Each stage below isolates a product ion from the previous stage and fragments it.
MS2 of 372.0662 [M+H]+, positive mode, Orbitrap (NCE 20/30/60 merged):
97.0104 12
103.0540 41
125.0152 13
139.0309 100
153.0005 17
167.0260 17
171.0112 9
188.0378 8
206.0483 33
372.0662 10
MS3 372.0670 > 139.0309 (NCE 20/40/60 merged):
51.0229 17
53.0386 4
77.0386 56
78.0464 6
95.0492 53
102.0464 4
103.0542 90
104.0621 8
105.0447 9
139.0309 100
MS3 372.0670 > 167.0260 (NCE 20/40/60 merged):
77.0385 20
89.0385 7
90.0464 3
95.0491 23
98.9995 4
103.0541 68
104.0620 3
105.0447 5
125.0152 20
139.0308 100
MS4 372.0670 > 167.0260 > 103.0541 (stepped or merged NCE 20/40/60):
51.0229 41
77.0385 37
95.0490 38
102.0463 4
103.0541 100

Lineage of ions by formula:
C16H19ClNO5S+ -(C8H11NO5S)-> C8H8Cl+
C16H19ClNO5S+ -(C7H11NO4S)-> C9H8ClO+ -(CHClO)-> C8H7+
1. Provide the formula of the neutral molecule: C16H18ClNO5S
2. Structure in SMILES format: O=C(O)C1CCS(=O)(=O)C12CN(C(=O)CCc1ccccc1Cl)C2
3. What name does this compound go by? 2-[3-(2-chlorophenyl)propanoyl]-5,5-dioxo-5lambda6-thia-2-azaspiro[3.4]octane-8-carboxylic acid
